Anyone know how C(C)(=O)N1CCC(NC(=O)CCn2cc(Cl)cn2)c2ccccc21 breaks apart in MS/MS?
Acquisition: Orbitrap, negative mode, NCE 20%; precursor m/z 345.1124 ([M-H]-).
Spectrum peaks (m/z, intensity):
172.0275 = 100% C6H7ClN3O-; 303.1011 = 75% C15H16ClN4O-; 345.1119 = 31% C17H18ClN4O2-; 100.9907 = 24% C3H2ClN2-; 214.0381 = 6%
